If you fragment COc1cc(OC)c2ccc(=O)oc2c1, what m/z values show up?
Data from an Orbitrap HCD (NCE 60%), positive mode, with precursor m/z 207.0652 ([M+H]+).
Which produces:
strong (>30%): 91.054 95.049 121.064 149.023 [C8H5O3+] 163.039 [C9H7O3+] 164.046 [C9H8O3+]
medium (5-30%): 65.038 78.046 79.054 103.054 [C8H7+] 106.041 107.049 118.041 [C8H6O+] 121.028 135.044 [C8H7O2+] 148.052 [C9H8O2+] 151.075 191.034 [C10H7O4+] 192.041 [C10H8O4+]
